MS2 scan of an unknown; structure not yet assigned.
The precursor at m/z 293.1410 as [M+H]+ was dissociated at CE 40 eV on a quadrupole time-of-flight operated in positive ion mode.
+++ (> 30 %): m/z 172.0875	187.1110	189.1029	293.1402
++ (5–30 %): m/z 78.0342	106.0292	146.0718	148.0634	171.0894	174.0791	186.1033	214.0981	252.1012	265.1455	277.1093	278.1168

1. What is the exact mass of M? 292.1324
2. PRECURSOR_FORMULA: C17H17N4O+
3. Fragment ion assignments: 265.1455 C16H17N4+, 186.1033 C11H12N3+, 172.0875 C10H10N3+, 146.0718 C8H8N3+, 106.0292 C6H4NO+
4. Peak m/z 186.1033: C11H12N3+
5. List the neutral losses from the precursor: CO (carbon monoxide) to 265.1455
6. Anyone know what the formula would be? C17H16N4O
7. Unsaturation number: 12
8. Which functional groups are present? amide; benzene ring; pyridine; imidazole
9. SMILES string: Cn1c(C2CC2)nc2cc(NC(=O)c3ccncc3)ccc21
